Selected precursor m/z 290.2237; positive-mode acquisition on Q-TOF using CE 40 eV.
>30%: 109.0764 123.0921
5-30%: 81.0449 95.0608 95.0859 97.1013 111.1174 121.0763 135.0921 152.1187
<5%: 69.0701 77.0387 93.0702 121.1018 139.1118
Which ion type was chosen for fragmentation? [M+H]+. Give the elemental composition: C17H27N3O. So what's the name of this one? 1-{7-methyl-1H,4H,5H,6H,7H,8H-pyrazolo[4,3-c]azepin-5-yl}-2-(2-methylcyclohexyl)ethan-1-one. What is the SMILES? CC1Cc2[nH]ncc2CN(C(=O)CC2CCCCC2C)C1.
